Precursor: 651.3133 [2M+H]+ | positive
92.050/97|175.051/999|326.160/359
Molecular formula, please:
C17H19N5O2
Annotated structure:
c12ccc(C(=O)N3CCC(c4nccn4C)C3)cc1[nH]c(=O)n2C
Instrument:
Bruker timsTOF Pro 2
CE:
60 eV
CCS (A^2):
287.6
